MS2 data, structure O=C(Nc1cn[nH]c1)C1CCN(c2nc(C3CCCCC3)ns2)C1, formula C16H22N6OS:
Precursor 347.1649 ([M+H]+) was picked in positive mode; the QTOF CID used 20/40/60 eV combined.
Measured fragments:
84.0565 (4) [C3H6N3+]
96.0564 (2) [C4H6N3+]
98.0605 (2) [C5H8NO+]
100.0219 (4)
110.0356 (4) [C4H4N3O+]
122.0399 (3)
128.0171 (6)
142.0692 (2)
155.0279 (32)
162.0673 (2) [C8H8N3O+]
211.0658 (3) [C8H11N4OS+]
220.0661 (2)
264.1174 (7) [C13H18N3OS+]
347.1656 (100) [C16H23N6OS+]
